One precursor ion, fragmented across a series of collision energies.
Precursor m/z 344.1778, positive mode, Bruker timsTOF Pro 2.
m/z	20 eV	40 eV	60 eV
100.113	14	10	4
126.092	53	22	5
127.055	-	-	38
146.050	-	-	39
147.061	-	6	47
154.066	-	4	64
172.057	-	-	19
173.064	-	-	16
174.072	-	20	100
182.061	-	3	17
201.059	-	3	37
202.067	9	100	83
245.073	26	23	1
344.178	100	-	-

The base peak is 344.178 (C19H23FN3O2+) when the collision energy is low and 174.072 (C11H9FN+) when it is high.
Adduct: [M+H]+
Fragments: 245.073 C13H10FN2O2+, 202.067 C12H9FNO+, 201.059 C12H8FNO+, 174.072 C11H9FN+, 173.064 C11H8FN+, 172.057 C11H7FN+, 126.092 C7H12NO+, 100.113 C6H14N+
Formula: C19H22FN3O2
Smiles: CC1CCCCN1C(=O)NCc1cccnc1Oc1cccc(F)c1
